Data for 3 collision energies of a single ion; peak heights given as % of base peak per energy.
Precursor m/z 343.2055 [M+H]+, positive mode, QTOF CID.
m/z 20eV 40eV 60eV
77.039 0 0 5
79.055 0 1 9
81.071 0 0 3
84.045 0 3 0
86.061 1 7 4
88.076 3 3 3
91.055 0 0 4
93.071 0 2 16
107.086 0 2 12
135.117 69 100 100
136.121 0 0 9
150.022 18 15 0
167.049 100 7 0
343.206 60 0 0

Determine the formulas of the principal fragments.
150.022 C4H8NO3S+; 135.117 C10H15+; 107.086 C8H11+; 93.071 C7H9+
What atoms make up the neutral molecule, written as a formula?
C17H30N2O3S
Any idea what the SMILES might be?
CCC(NS(=O)(=O)N1CCOCC1)C12CC3CC(CC(C3)C1)C2
